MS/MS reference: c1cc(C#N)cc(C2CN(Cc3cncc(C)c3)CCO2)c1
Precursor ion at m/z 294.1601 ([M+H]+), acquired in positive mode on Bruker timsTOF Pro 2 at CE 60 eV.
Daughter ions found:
LARGE (> 30 %) | 108.0812, 107.0733, 106.0655, 94.0656, 93.0579, 79.0550, 77.0391
MEDIUM (5–30 %) | 130.0655, 116.0498, 103.0547, 92.0502, 91.0550, 81.0705, 78.0343
SMALL (≤ 5 %) | 155.0608, 143.0609, 128.0516, 127.0551, 89.0395
